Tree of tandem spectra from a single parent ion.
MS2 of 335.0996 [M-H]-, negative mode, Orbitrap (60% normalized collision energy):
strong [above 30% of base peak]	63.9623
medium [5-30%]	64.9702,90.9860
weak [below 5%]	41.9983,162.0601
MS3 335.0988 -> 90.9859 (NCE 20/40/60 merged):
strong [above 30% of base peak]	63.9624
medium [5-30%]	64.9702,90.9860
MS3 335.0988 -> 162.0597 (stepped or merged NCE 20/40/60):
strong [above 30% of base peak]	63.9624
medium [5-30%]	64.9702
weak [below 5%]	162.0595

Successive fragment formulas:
C12H17F2N4O3S- -(C10H14F2N4O)-> C2H3O2S-
C12H17F2N4O3S- -(C6H5F2N3O)-> C6H12NO2S-
{"formula": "C12H18F2N4O3S", "smiles": "c1(NC(=O)N2CCC(C)S(=O)(=O)CC2)cnn(CC(F)F)c1"}
